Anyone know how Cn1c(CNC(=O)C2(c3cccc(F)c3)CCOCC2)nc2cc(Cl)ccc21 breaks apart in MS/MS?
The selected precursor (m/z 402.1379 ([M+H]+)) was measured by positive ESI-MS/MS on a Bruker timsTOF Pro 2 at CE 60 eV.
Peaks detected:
83.0294 3
101.0390 3 C8H5+
103.0546 9 C8H7+
109.0452 100 C7H6F+
115.0548 4
121.0454 18 C8H6F+
123.0610 17 C8H8F+
128.0623 3
129.0704 9 C10H9+
133.0453 8 C9H6F+
134.0530 11 C9H7F+
135.0612 19 C9H8F+
137.0029 3
143.0611 3
144.0691 6
146.0534 30 C10H7F+
149.0770 60 C10H10F+
161.0767 13 C11H10F+
164.0144 3
179.0379 83
